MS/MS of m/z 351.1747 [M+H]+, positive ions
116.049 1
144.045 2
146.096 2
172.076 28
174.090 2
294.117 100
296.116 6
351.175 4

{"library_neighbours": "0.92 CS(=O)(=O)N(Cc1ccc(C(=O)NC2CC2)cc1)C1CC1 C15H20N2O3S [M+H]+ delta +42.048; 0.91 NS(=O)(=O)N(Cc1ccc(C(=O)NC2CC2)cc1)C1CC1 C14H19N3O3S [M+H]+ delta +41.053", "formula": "C18H26N2O3S", "rdbe": "7", "name": "N-cyclopropyl-4-[(N-cyclopropylbutane-1-sulfonamido)methyl]benzamide", "smiles": "C1CC1N(Cc1ccc(C(=O)NC2CC2)cc1)S(=O)(=O)CCCC", "instrument": "Bruker timsTOF Pro 2", "collision_energy": "20 eV", "ccs": "195.0"}
